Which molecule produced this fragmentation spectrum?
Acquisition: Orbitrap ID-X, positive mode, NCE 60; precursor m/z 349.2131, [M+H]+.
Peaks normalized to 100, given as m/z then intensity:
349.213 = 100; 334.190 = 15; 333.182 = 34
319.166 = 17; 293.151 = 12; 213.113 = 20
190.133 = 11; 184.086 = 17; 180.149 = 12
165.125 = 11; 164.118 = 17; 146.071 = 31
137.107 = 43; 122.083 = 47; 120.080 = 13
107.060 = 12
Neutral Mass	348.2062
Precursor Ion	C20H25N6+
Fragments	333.182 C19H21N6+, 137.107 C8H13N2+, 122.083 C7H10N2+
Formula	C20H24N6
Rdbe	12
Groups	aniline nitrogen; nitrile; pyridine; pyrrolidine
Smiles	CC(C)(C)c1ccc(N2CC3CN(c4ccc(C#N)nc4)CC3C2)nn1
